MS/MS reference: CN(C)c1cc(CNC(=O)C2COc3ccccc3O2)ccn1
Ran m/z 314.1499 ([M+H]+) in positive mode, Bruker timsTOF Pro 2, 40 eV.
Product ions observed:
strong (>30%): 206.1293
medium (5-30%): 123.0921 135.0922 150.1032 151.1107 152.1185 314.1503
weak (<5%): 106.0657 120.0684 204.1141
